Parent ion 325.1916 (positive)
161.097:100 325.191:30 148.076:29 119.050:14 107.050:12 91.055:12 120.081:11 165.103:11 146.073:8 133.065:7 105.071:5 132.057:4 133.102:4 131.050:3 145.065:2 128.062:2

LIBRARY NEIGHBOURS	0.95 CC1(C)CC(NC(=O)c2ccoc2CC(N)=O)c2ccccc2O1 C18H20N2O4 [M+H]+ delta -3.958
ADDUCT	[M+H]+
NEUTRAL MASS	324.1838
FORMULA	C20H24N2O2
FRAGMENTS	161.097 C11H13O+; 148.076 C9H10NO+; 119.050 C8H7O+; 107.050 C7H7O+; 91.055 C7H7+
NAME	N-(2,2-dimethyl-3,4-dihydro-2H-1-benzopyran-4-yl)-4-(pyridin-2-yl)butanamide
SMILES	CC1(C)CC(NC(=O)CCCc2ccccn2)c2ccccc2O1
INSTRUMENT	Bruker timsTOF Pro 2
COLLISION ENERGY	stepped 20/40/60 eV
CCS	185.2
